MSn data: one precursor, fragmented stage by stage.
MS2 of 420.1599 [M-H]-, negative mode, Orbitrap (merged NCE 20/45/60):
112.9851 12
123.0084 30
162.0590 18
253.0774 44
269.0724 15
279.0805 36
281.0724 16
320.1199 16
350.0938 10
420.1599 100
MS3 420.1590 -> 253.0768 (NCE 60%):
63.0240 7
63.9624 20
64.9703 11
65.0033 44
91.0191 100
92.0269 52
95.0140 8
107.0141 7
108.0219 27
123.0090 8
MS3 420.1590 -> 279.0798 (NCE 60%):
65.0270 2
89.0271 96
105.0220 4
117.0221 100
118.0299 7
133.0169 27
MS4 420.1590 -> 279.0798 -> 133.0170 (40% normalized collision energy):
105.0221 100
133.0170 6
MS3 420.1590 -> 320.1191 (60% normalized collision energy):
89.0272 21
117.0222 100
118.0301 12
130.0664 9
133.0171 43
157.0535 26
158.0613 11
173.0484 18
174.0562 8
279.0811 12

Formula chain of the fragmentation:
C20H26N3O5S- -(C7H11NO2)-> C13H15N2O3S-
C20H26N3O5S- -(C4H6NO2)-> C16H20N2O3S-
Question: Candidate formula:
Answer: C20H27N3O5S
Question: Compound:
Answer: N-(3-ETHYL-4-{4-METHOXY-3-[(4-METHYLPIPERIDIN-1-YL)SULFONYL]PHENYL}-1,2-OXAZOL-5-YL)ACETAMIDE
Question: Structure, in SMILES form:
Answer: CCc1noc(NC(C)=O)c1-c1ccc(OC)c(S(=O)(=O)N2CCC(C)CC2)c1
